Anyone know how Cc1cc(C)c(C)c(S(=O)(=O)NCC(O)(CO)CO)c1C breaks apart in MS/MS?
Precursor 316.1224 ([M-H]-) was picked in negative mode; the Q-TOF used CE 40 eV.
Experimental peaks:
s >30%	212.0753 [C10H14NO2S-]
m 5-30%	78.9731 [HNO2S-], 148.1129, 226.0910 [C11H16NO2S-]
w <5%	133.1020 [C10H13-], 197.0638 [C10H13O2S-]
